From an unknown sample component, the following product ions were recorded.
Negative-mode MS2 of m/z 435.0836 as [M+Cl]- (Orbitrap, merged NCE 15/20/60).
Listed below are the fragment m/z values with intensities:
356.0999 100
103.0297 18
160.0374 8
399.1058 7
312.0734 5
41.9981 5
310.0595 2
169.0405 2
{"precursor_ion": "C20H15ClF3N4O2-", "fragments": "356.0999 C19H13F3N3O-; 160.0374 C7H5F3N-; 103.0297 C6H3N2-", "diagnostic_ions": "41.9981 = cyanate", "formula": "C20H15F3N4O2", "rdbe": "14", "class": "Trifluoromethylbenzenes", "smiles": "CC(=O)C1=C(C)N(c2cccc(C(F)(F)F)c2)C(=O)NC1c1ccc(C#N)nc1"}
